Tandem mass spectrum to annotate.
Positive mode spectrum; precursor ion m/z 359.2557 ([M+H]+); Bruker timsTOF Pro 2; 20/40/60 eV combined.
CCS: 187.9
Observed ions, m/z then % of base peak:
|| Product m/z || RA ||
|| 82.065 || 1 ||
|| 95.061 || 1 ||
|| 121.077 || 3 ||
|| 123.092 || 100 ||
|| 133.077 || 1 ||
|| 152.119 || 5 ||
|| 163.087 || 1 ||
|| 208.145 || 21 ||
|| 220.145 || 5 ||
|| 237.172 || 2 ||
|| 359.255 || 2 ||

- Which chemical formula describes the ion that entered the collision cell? C19H31N6O+
- Deduce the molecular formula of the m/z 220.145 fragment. C12H18N3O+
- Proposed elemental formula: C19H30N6O
- Total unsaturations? 8
- Which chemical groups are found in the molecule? lactam, secondary amine, pyrazole
- What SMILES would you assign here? CCN1C(=O)CCC(CNC(C)c2cc(C)n(C)n2)C1c1cnn(C)c1
